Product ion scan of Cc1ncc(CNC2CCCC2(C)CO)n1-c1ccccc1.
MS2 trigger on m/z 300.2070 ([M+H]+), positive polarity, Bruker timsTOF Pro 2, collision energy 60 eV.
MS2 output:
77.0393	186	C6H5+
90.0465	21
91.0546	999	C7H7+
95.0858	44	C7H11+
103.0545	285
117.0577	537
118.0654	892
128.0502	24	C9H6N+
130.0657	246
144.0808	35
159.0922	696	C10H11N2+
170.0845	27	C11H10N2+
171.0921	112	C11H11N2+
CCS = 174.4
